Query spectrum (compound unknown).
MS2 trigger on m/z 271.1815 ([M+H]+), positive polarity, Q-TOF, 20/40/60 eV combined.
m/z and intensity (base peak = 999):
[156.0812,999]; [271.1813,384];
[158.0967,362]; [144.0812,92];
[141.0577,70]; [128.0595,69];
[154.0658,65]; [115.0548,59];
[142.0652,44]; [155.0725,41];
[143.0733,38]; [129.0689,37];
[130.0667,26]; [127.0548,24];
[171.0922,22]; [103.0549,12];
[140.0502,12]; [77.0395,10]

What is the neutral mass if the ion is [M+H]+? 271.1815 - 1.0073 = 270.1742 Da.
Within 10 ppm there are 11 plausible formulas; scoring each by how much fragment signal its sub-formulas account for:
C17H22N2O +3.7 ppm, 93%
C7H20F2N8O +5.2 ppm, 83%
C10H19FN8 +9.4 ppm, 82%
In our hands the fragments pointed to C17H22N2O: +3.7 ppm, RDBE 8.
Peak-by-peak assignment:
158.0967 C11H12N+, loss of C6H11NO
156.0812 C11H10N+, loss of C6H13NO
155.0725 C11H9N+, loss of C6H14NO
154.0658 C11H8N+, loss of C6H15NO
144.0812 C10H10N+, loss of C7H13NO
142.0652 C10H8N+, loss of C7H15NO
141.0577 C10H7N+, loss of C7H16NO
Compound: Cc1ccc2cc(CNC(C)C3CCOC3)ccc2n1; Formula: C17H22N2O
